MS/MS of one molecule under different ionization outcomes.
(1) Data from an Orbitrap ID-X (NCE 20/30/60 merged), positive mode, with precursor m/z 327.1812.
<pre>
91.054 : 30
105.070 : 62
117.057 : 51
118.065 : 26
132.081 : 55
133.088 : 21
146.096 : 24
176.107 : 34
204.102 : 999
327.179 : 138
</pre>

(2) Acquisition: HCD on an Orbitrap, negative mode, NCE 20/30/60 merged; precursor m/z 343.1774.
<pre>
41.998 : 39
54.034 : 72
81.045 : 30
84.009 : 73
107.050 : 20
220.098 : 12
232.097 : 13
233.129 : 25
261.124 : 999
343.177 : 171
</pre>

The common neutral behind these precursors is 344.1845 from 327.1812 as [M+H-H2O]+, 344.1847 from 343.1774 as [M-H]-.
Formula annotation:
C18H24N4O3
Annotate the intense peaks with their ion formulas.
from the [M-H]- precursor, 261.124 C14H17N2O3-, 84.009 C3H2NO2-, 54.034 C3H4N-, 41.998 CNO-
Tentative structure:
Cc1cc(C(=O)NCC(O)c2ccnn2C)ccc1N1CCOCC1
